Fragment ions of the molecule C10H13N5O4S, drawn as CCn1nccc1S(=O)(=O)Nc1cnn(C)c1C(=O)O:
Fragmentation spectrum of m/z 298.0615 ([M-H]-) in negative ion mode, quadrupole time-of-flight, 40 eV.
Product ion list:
mz_values = np.array([254.071, 239.048, 226.040, 162.079, 159.023, 129.984, 120.043, 95.061, 67.029])
intensity_values = np.array([0.20, 0.07, 0.16, 0.03, 1.00, 0.14, 0.02, 0.58, 0.27])
